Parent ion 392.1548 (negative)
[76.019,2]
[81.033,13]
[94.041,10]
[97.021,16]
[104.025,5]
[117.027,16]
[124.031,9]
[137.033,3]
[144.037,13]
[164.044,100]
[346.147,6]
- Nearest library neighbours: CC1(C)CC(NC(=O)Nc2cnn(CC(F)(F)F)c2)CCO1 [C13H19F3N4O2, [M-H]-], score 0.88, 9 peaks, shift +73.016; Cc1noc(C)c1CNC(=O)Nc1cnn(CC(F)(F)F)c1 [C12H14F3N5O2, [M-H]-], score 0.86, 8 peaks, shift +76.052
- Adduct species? [M+HCOO]-
- Formula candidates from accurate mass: C14H20F3N5O2 (-0.9 ppm), C10H27FN5O3PS (+2.8 ppm), C14H25F4NO2S (+6.9 ppm); 47 CHNOPSFCl formulas within 10 ppm
- Anyone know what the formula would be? C14H20F3N5O2
- What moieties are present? amide; urea; piperidine; pyrazole; trifluoromethyl
- Write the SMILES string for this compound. CC(=O)N1CCC(CNC(=O)Nc2cnn(CC(F)(F)F)c2)CC1
- Give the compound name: 1-[(1-acetylpiperidin-4-yl)methyl]-3-[1-(2,2,2-trifluoroethyl)-1H-pyrazol-4-yl]urea
- Which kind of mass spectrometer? Bruker timsTOF Pro 2
- CE: 40 eV
- Collision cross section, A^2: 196.7
